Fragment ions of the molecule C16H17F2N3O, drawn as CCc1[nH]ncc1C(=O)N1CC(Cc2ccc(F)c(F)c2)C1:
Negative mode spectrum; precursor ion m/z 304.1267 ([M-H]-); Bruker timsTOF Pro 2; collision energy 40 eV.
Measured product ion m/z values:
93.0465 7
105.0333 6
108.0334 2
120.0568 35
122.0487 12
123.0561 7
150.0674 100
304.1275 23
